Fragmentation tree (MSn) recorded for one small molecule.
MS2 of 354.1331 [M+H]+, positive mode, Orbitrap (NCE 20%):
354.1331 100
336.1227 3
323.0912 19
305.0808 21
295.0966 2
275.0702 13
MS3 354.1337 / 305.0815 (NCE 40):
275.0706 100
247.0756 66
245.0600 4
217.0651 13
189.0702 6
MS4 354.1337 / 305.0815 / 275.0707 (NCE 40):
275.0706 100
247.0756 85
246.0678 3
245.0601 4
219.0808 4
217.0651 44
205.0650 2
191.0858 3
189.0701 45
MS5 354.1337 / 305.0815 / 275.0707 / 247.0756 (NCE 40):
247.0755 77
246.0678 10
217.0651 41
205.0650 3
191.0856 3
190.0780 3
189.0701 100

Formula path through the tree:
C20H20NO5+, minus CH7NO gives C19H13O4+, minus CH2O gives C18H11O3+, minus CO gives C17H11O2+
FORMULA: C20H19NO5
SMILES: CN1Cc2c(ccc3c2OCO3)C2C(O)Cc3cc4c(cc3C21)OCO4
NAME: Chelidonine
